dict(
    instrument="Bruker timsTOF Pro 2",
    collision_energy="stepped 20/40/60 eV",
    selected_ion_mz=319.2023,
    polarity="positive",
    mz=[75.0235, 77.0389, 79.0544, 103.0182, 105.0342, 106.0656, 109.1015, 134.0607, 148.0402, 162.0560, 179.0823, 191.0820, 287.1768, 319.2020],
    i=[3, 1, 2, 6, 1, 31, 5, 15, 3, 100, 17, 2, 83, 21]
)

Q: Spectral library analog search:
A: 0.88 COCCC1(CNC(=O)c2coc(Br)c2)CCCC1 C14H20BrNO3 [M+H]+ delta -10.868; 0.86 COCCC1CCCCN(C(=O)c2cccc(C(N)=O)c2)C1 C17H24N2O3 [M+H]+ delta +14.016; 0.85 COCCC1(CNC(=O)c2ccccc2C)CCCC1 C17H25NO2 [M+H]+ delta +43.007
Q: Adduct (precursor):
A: [M+H]+
Q: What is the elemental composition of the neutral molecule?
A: C18H26N2O3
Q: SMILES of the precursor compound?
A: CNC(=O)c1cccc(C(=O)NCC2(CCOC)CCCC2)c1
